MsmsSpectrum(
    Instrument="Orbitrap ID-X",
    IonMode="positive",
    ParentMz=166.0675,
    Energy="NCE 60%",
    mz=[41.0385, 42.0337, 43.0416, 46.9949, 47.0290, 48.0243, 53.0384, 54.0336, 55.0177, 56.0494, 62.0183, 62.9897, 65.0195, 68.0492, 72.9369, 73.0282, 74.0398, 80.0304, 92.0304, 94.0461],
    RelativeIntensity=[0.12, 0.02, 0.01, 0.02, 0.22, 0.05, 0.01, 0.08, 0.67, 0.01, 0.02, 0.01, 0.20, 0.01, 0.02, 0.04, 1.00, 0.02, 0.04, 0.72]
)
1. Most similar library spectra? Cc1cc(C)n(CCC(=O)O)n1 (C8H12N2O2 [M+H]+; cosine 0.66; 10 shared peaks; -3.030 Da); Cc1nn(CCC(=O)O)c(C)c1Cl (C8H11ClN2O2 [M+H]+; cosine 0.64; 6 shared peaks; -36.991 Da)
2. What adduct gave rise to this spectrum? [M+H]+
3. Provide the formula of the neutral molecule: C6H9F2NO2
4. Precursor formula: C6H10F2NO2+
5. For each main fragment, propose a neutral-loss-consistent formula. 94.0461 C3H6F2N+; 74.0398 C3H5FN+; 55.0177 C3H3O+
6. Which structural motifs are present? carboxylic acid; tertiary amine
7. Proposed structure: O=C(O)C1CN(CC(F)F)C1
